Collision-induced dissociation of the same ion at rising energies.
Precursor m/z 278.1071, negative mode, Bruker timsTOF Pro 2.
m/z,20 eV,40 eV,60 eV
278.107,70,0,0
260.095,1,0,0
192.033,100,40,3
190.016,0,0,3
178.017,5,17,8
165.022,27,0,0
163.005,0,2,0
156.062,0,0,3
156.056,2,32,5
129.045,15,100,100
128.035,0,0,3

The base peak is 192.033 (C9H7ClN3-) when the collision energy is low and 129.045 (C8H5N2-) when it is high.
Q: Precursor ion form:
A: [M-H]-
Q: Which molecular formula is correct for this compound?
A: C14H18ClN3O
Q: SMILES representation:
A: CC(C)C(C)(O)CNc1ccc2cc(Cl)cnc2n1
